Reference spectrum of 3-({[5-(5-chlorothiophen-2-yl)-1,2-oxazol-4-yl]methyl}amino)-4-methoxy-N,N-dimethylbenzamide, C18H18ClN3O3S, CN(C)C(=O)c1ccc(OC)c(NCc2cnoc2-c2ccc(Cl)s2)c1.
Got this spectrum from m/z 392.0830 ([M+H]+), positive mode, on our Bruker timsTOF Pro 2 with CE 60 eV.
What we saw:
mz,intensity
144.952,100
72.045,31
143.968,31
148.040,16
142.972,16
216.022,11
122.060,10
197.979,10
121.053,9
108.003,8
244.017,8
135.014,7
120.045,7
136.040,7
150.056,7
116.957,7
